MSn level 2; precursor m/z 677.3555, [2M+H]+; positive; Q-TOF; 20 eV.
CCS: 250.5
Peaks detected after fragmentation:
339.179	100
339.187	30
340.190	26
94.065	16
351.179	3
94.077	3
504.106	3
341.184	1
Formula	C19H22N4O2
Fragments	94.065 C6H8N+
Smiles	Cn1cccc1CNC(=O)c1ccc2c(c1)[nH]c(=O)n2C1CCCC1
Name	1-cyclopentyl-N-[(1-methyl-1H-pyrrol-2-yl)methyl]-2-oxo-2,3-dihydro-1H-1,3-benzodiazole-5-carboxamide
